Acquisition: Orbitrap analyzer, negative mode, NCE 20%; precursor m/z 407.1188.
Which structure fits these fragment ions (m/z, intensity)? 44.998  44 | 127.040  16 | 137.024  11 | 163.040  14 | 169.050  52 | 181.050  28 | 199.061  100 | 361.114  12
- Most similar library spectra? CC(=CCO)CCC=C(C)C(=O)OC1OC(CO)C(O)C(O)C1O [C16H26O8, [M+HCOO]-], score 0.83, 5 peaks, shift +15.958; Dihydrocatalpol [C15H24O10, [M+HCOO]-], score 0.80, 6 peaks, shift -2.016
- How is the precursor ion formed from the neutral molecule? [M+HCOO]-
- Formulas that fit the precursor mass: C15H22O10 (-1.9 ppm), C10H16F2N10OS (+2.4 ppm), C9H21ClF2N8OS (-2.7 ppm); 53 CHNOPSFCl formulas within 5 ppm
- Provide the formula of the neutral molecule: C15H22O10
- Best-matching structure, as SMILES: OCC1OC(OC2OC=CC3C(O)C4OC4(CO)C23)C(O)C(O)C1O
- Name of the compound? Catalpol
